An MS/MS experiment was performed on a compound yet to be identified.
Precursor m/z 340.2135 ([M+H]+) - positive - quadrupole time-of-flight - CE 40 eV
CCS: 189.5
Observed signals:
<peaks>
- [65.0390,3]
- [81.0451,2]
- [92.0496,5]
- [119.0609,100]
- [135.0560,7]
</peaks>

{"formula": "C19H25N5O", "smiles": "C#CCn1cc(CN(C)C(=O)c2cc(C3CC3)n(C(C)(C)C)n2)cn1"}
